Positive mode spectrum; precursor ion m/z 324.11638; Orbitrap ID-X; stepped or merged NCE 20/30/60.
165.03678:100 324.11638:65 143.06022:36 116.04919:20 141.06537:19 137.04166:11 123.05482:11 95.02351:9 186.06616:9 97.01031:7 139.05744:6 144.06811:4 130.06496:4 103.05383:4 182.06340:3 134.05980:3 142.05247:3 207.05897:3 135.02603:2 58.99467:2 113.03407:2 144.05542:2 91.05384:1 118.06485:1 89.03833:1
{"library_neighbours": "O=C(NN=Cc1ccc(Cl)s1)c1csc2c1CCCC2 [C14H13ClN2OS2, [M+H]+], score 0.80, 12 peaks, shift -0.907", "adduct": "[M+H]+", "formula": "C18H17N3OS", "groups": "amide, benzene ring, indole, thiophene", "smiles": "O=C(NN=Cc1c[nH]c2ccccc12)c1csc2c1CCCC2"}
